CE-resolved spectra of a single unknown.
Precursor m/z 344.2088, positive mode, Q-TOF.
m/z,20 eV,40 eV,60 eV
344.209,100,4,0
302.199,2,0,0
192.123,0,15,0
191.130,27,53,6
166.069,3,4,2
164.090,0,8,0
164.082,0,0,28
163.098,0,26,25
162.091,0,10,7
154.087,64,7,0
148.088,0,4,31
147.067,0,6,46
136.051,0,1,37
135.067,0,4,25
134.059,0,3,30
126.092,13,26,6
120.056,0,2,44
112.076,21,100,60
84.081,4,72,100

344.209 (C18H26N5O2+) rules the low-energy spectrum, and 84.081 (C5H10N+) rules the high-energy one.
{"adduct": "[M+H]+", "fragments": "191.130 C10H15N4+; 164.082 C8H10N3O+; 163.098 C8H11N4+; 148.088 C8H10N3+; 136.051 C6H6N3O+; 126.092 C7H12NO+; 120.056 C6H6N3+; 112.076 C6H10NO+", "formula": "C18H25N5O2", "smiles": "C(C)N(CC)c1ccc(-c2noc(C3CCCN(C(C)=O)C3)n2)cn1"}
